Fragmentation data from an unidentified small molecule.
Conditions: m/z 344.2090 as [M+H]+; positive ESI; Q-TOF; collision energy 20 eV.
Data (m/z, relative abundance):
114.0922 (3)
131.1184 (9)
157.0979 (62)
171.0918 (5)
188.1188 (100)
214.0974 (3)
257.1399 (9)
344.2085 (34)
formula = C18H25N5O2
smiles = O=C(NCCc1ccn(-c2ccccc2)n1)NCCN1CCOCC1
